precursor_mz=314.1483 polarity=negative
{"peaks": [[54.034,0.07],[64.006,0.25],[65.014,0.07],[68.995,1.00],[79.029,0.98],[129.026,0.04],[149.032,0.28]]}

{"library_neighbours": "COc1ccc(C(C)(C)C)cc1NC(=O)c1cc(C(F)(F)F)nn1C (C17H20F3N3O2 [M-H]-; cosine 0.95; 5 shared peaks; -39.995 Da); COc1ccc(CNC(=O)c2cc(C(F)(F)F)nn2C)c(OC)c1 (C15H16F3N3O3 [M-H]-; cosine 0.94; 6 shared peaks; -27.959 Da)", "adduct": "[M-H]-", "neutral_mass": "315.1558", "candidate_formulas": "C15H20F3N3O (-0.9 ppm), C13H25N5S2 (+1.4 ppm), C11H26ClN3O5 (-1.7 ppm); 16 CHNOPSFCl formulas within 5 ppm", "formula": "C15H20F3N3O", "fragments": "79.029 C4H3N2-, 68.995 CF3-, 54.034 C3H4N-", "smiles": "CC(NC(=O)c1cc(C(F)(F)F)nn1C)C1CC2CCC1C2", "name": "N-(1-bicyclo[2.2.1]hept-2-ylethyl)-1-methyl-3-(trifluoromethyl)-1H-pyrazole-5-carboxamide", "instrument": "Orbitrap ID-X", "collision_energy": "NCE 60"}
